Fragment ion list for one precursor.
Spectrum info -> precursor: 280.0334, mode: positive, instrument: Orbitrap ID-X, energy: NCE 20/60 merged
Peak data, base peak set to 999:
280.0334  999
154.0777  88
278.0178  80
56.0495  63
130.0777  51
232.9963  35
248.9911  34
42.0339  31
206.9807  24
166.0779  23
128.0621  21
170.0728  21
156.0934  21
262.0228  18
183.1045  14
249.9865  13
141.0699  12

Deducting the [M+H]+ adduct from the precursor gives 280.0334 - 1.0073 = 279.0261 Da.
The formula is C13H14BrNO (+0.9 ppm, RDBE 7).
Key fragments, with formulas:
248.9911 C12H10BrO+, loss of CH5N
232.9963 C12H10Br+, loss of CH5NO
154.0777 C12H10+, loss of CH5BrNO
130.0777 C10H10+, loss of C3H5BrNO
56.0495 C3H6N+, loss of C10H9BrO
42.0339 C2H4N+, loss of C11H11BrO
We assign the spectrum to 6-Bromospiro[indene-2,4'-piperidin]-1(3H)-one, formula C13H14BrNO, SMILES O=C1c2cc(Br)ccc2CC12CCNCC2.
